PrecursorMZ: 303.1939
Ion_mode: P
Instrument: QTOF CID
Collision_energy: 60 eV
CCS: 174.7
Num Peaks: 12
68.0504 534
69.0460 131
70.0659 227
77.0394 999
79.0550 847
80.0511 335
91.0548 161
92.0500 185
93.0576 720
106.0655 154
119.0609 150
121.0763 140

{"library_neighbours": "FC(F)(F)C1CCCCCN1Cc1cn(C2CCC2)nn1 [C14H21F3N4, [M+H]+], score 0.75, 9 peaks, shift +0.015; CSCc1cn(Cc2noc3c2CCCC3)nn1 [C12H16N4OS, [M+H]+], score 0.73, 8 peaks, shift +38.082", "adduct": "[M+H]+", "formula": "C15H22N6O", "smiles": "c1c(CN2CC(OC)CC2c2ncc[nH]2)nnn1CC1CC1"}
